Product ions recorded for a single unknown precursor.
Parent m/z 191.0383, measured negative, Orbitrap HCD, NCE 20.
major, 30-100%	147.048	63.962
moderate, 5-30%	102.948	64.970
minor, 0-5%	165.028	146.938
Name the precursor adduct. [M-H]-
List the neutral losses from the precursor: CO2 (carbon dioxide) to 147.048
Which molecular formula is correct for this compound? C7H12O4S
Q: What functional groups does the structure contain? carboxylic acid
Canonical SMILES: O=C(O)C1CCCCCS1(=O)=O
